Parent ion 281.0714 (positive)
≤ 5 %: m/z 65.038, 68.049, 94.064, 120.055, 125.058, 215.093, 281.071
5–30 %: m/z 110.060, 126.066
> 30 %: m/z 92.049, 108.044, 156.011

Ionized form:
[M+H]+
Formulas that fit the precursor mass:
C6H15F2N2O6P (+1.9 ppm), C10H17ClN2O3S (-2.6 ppm), C12H18Cl2O3 (+2.9 ppm), C11H12N4O3S (+4.0 ppm), C18H13ClO (-4.9 ppm); 23 CHNOPSFCl formulas within 5 ppm
What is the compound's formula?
C11H12N4O3S
Label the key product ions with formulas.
156.011 C6H6NO2S+, 126.066 C5H8N3O+, 92.049 C6H6N+
Index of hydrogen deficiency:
8
Compound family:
Benzenoids > Benzene and substituted derivatives > Benzenesulfonamides
Structure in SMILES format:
c1(NS(=O)(=O)c2ccc(N)cc2)nccnc1OC
Known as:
Sulfalene
Instrument:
Orbitrap ID-X
Collision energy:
NCE 30%
